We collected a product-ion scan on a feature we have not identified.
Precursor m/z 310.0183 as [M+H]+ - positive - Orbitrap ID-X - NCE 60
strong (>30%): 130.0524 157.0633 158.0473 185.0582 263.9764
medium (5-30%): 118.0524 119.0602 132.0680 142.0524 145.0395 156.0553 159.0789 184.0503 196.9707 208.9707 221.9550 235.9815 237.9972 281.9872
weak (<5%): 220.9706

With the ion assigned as [M+H]+, the free molecule has mass 310.0183 - 1.0073 = 309.0110.
Elemental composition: C12H12BrN3O2, -0.9 ppm, RDBE 8.
Main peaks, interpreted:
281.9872 C10H9BrN3O2+, loss of ethylene (C2H4)
263.9764 C10H7BrN3O+, loss of ethanol (C2H6O)
235.9815 C9H7BrN3+, loss of C3H6O2 (methyl acetate or propionic acid)
185.0582 C10H7N3O+, loss of C2H6BrO
184.0503 C10H6N3O+, loss of C2H7BrO
159.0789 C9H9N3+, loss of C3H4BrO2
157.0633 C9H7N3+, loss of C3H6BrO2
156.0553 C9H6N3+, loss of C3H7BrO2
142.0524 C9H6N2+, loss of C3H7BrNO2
Putative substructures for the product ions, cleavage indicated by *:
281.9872 *OC(=O)c1cnn(-c2cccc(Br)c2)c1N
263.9764 *C(=O)c1cnn(-c2cccc(Br)c2)c1N
235.9815 *c1cnn(-c2cccc(Br)c2)c1N
185.0582 *C(=O)c1cnn(-c2cccc(*)c2)c1N
We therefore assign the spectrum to CCOC(=O)c1cnn(-c2cccc(Br)c2)c1N, a compound of formula C12H12BrN3O2.
